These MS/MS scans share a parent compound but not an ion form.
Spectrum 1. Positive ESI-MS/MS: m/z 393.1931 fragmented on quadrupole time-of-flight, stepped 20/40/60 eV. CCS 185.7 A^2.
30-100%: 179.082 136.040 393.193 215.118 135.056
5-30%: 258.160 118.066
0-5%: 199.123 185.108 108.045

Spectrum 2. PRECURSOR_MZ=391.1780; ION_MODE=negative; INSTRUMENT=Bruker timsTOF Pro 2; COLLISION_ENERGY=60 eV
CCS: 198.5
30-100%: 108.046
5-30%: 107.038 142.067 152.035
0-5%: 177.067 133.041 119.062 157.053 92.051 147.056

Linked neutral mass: 392.1858 from 393.1931 as [M+H]+, 392.1853 from 391.1780 as [M-H]-
Q: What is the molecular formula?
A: C22H24N4O3
Q: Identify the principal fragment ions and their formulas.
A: from the [M-H]- precursor, 177.067 C9H9N2O2-; 142.067 C10H8N-; 133.041 C7H5N2O-; 119.062 C7H7N2-; 108.046 C6H6NO-
Q: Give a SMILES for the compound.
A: Cc1cc(=O)c(C(=O)N2CCOCC2c2c(C)nn(-c3ccccc3)c2C)c[nH]1
Q: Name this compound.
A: 5-[3-(3,5-dimethyl-1-phenyl-1H-pyrazol-4-yl)morpholine-4-carbonyl]-2-methyl-1,4-dihydropyridin-4-one
